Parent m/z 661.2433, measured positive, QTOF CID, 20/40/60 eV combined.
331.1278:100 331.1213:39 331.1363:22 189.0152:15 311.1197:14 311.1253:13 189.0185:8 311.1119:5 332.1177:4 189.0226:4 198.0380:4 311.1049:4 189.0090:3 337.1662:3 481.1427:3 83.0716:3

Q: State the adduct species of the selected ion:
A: [2M+H]+
Q: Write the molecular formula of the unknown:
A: C15H17F3N2O3
Q: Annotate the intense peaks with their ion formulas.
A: 311.1197 C15H17F2N2O3+
Q: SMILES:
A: C1COC2CN(C(=O)c3ccc(F)cc3OC(F)F)CC2N1C
